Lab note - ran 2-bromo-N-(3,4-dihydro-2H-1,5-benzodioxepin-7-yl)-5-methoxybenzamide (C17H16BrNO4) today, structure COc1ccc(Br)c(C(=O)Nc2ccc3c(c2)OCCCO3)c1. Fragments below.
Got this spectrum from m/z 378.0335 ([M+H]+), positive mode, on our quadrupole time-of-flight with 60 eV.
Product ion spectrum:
78.0467 100 C6H6+
169.9367 85 C6H3BrO+
184.9601 60 C7H6BrO+
212.9551 48 C8H6BrO2+
154.9496 48 C6H4Br+
77.0389 33 C6H5+
107.0498 32 C7H7O+
135.0452 26 C8H7O2+
Collision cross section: 179.3
